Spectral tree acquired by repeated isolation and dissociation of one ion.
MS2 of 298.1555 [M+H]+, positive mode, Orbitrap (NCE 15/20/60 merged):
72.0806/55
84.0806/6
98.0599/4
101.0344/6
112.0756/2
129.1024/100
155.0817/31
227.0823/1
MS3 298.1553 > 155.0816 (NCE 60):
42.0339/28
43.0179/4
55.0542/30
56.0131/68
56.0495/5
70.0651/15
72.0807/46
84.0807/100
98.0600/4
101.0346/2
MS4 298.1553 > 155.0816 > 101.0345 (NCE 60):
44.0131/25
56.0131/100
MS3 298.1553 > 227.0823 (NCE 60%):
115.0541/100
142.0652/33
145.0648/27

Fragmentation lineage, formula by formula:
C17H20N3O2+ -(C10H9N)-> C7H11N2O2+ -(C4H6)-> C3H5N2O2+
C17H20N3O2+ -(C4H9N)-> C13H11N2O2+
Formula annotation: C17H19N3O2
Give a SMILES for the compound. C1CCCN1C(=O)CNC(=O)Nc1ccc2ccccc2c1
